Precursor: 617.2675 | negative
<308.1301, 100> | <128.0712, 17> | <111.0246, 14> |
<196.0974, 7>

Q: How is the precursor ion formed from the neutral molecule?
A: [2M-H]-
Q: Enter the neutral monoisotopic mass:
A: 309.1376
Q: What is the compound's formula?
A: C16H20FNO4
Q: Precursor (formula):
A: C32H39F2N2O8-
Q: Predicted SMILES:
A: CC1(C(=O)O)CCN(C(=O)CCCOc2ccc(F)cc2)C1
Q: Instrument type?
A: Bruker timsTOF Pro 2
Q: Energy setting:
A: 20/40/60 eV combined
Q: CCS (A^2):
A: 243.4
